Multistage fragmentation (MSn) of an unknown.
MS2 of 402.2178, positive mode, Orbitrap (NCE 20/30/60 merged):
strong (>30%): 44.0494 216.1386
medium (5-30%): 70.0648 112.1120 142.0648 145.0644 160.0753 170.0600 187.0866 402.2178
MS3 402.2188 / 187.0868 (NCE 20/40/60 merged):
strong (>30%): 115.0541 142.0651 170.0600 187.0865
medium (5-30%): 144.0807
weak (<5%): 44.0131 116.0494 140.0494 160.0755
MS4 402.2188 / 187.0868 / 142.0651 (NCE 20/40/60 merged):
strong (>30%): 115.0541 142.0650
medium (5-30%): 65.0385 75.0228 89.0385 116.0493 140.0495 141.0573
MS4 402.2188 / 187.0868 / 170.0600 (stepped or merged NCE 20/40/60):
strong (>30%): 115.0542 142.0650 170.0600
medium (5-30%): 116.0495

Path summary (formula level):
C25H28N3O2+, minus C14H17NO gives C11H11N2O+, minus CH3NO gives C10H8N+
C25H28N3O2+, minus C14H17NO gives C11H11N2O+, minus H3N gives C11H8NO+
Question: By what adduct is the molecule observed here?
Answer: [M+H]+
Question: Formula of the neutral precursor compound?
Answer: C25H27N3O2
Question: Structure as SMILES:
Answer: Cc1nc2ccccc2cc1C(=O)NC1CC2(CCN(C)CC2)Oc2ccccc21
